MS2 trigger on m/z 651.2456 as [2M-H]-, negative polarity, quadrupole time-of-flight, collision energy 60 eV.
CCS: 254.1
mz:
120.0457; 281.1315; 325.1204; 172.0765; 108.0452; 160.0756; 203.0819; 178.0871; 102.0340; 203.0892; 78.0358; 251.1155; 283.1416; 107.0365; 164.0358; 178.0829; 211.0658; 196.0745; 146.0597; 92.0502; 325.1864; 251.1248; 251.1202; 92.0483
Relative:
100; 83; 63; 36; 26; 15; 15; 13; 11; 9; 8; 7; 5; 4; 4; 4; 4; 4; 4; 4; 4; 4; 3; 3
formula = C18H18N2O4
fragments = 325.1204 C18H17N2O4-; 281.1315 C17H17N2O2-; 172.0765 C11H10NO-; 120.0457 C7H6NO-; 108.0452 C6H6NO-
smiles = c1cnccc1C1OCCCC1NC(=O)c1cccc(C(=O)O)c1
